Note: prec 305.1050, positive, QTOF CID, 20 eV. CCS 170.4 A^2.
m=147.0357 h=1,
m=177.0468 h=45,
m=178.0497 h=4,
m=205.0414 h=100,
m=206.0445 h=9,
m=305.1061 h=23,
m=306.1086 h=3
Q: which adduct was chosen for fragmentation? [M+H]+. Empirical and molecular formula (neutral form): C14H13FN4O3. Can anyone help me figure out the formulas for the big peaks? 205.0414 C10H6FN2O2+; 177.0468 C9H6FN2O+. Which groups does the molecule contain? amide; lactam; benzene ring; piperazine; pyrimidine; aryl fluoride. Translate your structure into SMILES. O=C1CN(C(=O)Cn2cnc3c(F)cccc3c2=O)CCN1. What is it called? 8-fluoro-3-[2-oxo-2-(3-oxopiperazin-1-yl)ethyl]-3,4-dihydroquinazolin-4-one.
